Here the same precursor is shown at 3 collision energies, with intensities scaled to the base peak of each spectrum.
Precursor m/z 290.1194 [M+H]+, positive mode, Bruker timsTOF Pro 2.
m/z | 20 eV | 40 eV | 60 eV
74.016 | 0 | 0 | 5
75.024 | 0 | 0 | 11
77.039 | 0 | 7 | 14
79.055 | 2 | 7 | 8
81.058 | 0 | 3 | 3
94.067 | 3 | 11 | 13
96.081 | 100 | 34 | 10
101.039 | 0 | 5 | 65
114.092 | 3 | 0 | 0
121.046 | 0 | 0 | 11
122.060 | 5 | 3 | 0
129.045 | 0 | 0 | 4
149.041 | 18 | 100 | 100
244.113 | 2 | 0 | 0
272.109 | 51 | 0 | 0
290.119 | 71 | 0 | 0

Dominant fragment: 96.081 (C6H10N+) at low energy, 149.041 (C9H6FO+) at high energy.
FRAGMENTS	272.109 C16H15FNO2+; 149.041 C9H6FO+; 121.046 C8H6F+; 96.081 C6H10N+
FORMULA	C16H16FNO3
SMILES	O=C(Cc1coc2cc(F)ccc12)N1CC(O)C2(CC2)C1
